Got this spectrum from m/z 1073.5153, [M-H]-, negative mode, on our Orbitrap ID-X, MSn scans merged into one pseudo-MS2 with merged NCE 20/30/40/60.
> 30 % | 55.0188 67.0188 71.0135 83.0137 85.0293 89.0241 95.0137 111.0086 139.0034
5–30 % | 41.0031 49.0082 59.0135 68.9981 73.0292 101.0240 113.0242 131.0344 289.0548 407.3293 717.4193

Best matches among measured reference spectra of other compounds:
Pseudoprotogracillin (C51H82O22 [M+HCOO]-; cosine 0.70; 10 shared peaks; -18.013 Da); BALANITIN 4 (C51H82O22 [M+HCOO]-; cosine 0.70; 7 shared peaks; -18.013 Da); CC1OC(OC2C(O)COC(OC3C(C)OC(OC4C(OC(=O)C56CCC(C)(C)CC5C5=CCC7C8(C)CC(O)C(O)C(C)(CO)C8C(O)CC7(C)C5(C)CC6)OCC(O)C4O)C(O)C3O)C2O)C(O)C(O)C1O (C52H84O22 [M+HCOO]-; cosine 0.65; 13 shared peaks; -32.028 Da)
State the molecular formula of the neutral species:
C52H82O23
Which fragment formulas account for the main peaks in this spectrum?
111.0086 C5H3O3-; 83.0137 C4H3O2-; 67.0188 C4H3O-
What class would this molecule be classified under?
Lipids and lipid-like molecules > Prenol lipids > Terpene glycosides
Which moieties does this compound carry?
carboxylic acid; ester; alcohol; glycoside
Structure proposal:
CC1(C)CCC2(C(=O)OC3OC(CO)C(O)C(O)C3O)C(O)CC3(C)C(=CCC4C5(C)CCC(OC6OC(C(=O)O)C(OC7OCC(O)C(O)C7O)C(OC7OCC(O)(CO)C7O)C6O)C(C)(C)C5CCC43C)C2C1
